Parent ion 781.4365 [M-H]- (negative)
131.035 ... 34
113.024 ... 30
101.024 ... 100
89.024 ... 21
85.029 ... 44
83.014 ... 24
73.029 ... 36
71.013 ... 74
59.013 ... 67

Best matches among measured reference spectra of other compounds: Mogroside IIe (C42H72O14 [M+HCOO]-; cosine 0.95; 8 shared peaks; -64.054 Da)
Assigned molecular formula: C41H66O14
Which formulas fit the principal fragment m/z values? 101.024 C4H5O3-; 85.029 C4H5O2-; 73.029 C3H5O2-; 71.013 C3H3O2-; 59.013 C2H3O2-
Number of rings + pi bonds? 9
Chemotaxonomic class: Steroidal glycosides
In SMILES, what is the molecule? C1(O)CC(C(C)CCC=C(C)C(=O)O)C2(C)C(O)CC34CC35CCC(OC3OCC(O)C(O)C3OC3OC(CO)C(O)C(O)C3O)C(C)(C)C5CCC4C12C
Which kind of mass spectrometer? Orbitrap ID-X
Collision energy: 45% (normalized)
